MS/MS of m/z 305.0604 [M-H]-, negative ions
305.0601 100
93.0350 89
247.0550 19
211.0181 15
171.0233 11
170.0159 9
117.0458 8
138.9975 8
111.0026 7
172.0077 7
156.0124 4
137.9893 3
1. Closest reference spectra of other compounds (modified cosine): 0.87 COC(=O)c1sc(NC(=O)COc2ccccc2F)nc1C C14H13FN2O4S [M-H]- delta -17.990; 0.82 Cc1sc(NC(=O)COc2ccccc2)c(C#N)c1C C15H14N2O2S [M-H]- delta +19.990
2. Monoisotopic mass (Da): 306.0674
3. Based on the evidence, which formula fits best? C14H14N2O4S
4. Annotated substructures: ester, amide, methoxy, benzene ring, thiazole
5. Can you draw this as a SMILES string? COC(=O)c1sc(NC(=O)COc2ccccc2)nc1C
6. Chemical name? methyl 4-methyl-2-(2-phenoxyacetamido)-1,3-thiazole-5-carboxylate
7. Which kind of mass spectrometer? Bruker timsTOF Pro 2
8. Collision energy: 20/40/60 eV combined
9. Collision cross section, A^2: 174.7
